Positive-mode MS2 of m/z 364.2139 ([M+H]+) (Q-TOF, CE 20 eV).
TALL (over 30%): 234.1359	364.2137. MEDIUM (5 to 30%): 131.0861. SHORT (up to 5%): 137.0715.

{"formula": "C21H25N5O", "fragments": "234.1359 C11H16N5O+; 131.0861 C10H11+", "smiles": "Cc1cnn(C2CCCc3ccccc32)c1NC(=O)CCc1cncn1C"}
